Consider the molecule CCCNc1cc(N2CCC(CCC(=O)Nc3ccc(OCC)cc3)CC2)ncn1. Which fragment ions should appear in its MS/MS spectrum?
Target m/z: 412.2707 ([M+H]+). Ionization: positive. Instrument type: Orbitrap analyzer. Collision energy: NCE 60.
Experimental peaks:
abundant (over 30%): m/z 275.1868 [C15H23N4O+]; 191.1287 [C10H15N4+]; 165.1132 [C8H13N4+]; 153.1131 [C7H13N4+]; 138.0909 [C8H12NO+]
less abundant (5 to 30%): m/z 257.1757 [C15H21N4+]; 247.1553 [C13H19N4O+]; 137.0229
